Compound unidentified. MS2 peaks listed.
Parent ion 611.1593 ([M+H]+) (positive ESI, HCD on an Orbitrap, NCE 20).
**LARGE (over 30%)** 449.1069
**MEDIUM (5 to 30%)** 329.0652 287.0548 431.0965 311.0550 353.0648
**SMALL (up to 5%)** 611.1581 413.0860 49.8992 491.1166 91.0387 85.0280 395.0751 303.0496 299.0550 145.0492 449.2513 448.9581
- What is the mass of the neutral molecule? 610.1534
- Annotated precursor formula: C27H31O16+
- Fragmentation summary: 449.1069 C21H21O11+; 431.0965 C21H19O10+; 413.0860 C21H17O9+; 353.0648 C19H13O7+; 329.0652 C17H13O7+; 311.0550 C17H11O6+; 287.0548 C15H11O6+
- What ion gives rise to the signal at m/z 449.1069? C21H21O11+
- Formula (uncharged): C27H30O16
- Structure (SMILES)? O=c1cc(-c2ccc(O)c(O)c2)oc2c(C3OC(CO)C(O)C(O)C3OC3OC(CO)C(O)C(O)C3O)c(O)cc(O)c12
- What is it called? 2''-O-beta-L-galactopyranosylorientin
